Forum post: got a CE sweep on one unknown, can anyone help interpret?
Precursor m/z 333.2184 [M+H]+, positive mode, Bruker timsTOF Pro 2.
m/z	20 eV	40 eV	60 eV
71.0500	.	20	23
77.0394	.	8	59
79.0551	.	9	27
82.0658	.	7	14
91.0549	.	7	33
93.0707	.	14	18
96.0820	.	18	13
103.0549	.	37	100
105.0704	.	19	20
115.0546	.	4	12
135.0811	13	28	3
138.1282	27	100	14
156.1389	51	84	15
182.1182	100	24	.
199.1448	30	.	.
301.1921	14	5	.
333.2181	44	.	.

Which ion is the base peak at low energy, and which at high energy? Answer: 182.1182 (C10H16NO2+) and 103.0549 (C8H7+), respectively.
- Base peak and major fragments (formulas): 301.1921 C18H25N2O2+; 199.1448 C10H19N2O2+; 182.1182 C10H16NO2+; 156.1389 C9H18NO+; 138.1282 C9H16N+; 135.0811 C9H11O+; 115.0546 C9H7+; 105.0704 C8H9+
- State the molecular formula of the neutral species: C19H28N2O3
- Translate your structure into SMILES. COCC(NC(=O)N1CCC(C2CCCO2)CC1)c1ccccc1
